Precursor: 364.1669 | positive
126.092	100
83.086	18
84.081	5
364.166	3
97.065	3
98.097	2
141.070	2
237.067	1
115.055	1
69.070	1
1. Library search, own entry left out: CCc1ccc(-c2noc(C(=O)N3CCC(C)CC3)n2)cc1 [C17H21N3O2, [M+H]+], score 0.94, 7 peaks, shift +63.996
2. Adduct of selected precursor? [M+H]+
3. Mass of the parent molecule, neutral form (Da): 363.1583
4. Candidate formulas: C11H28ClFN5O3P (-1.7 ppm), C14H26F4NO3P (+2.7 ppm), C21H21N3O3 (+3.7 ppm), C9H21F4N9S (+5.4 ppm); 65 CHNOPSFCl formulas within 10 ppm
5. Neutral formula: C21H21N3O3
6. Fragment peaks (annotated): 126.092 C7H12NO+, 84.081 C5H10N+, 83.086 C6H11+
7. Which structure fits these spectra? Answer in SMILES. c1ccc(Oc2ccccc2)cc1-c1noc(C(=O)N2CCC(C)CC2)n1
8. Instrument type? Bruker timsTOF Pro 2
9. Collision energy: 20/40/60 eV combined
10. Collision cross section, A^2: 197.2
